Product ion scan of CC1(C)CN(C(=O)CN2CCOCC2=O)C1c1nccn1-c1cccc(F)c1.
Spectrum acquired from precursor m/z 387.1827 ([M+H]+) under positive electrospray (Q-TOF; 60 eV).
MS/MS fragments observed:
82.065:3[C5H8N+] 86.060:43[C4H8NO+] 94.066:4[C6H8N+] 109.045:45[C7H6F+] 114.055:21[C5H8NO2+] 116.050:6 135.048:11 136.056:38 148.056:3 163.067:8[C9H8FN2+] 175.068:8[C10H8FN2+] 176.076:2[C10H9FN2+] 177.082:2[C10H10FN2+] 187.067:7[C11H8FN2+] 188.081:3[C10H10N3O+] 189.082:3 201.083:14[C12H10FN2+] 202.090:8 214.089:3 217.114:100[C13H14FN2+]
CCS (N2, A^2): 186.5
